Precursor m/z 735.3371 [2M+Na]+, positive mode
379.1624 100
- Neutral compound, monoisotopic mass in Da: 356.1736
- Elemental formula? C20H24N2O4
- MS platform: Bruker timsTOF Pro 2
- Energy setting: 40 eV
- CCS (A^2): 265.2
